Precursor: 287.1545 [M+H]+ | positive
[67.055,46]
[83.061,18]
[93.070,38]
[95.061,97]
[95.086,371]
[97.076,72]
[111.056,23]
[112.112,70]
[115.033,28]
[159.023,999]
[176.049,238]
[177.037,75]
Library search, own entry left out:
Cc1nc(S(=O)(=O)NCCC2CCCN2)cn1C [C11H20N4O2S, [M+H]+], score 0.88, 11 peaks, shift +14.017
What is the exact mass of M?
286.1463
What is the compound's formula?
C12H22N4O2S
Which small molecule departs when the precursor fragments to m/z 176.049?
C7H13N
Translate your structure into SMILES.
Cc1nc(S(=O)(=O)NC2CCCCC2CN)cn1C
Which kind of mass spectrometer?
Bruker timsTOF Pro 2
CE:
40 eV
CCS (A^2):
167.1
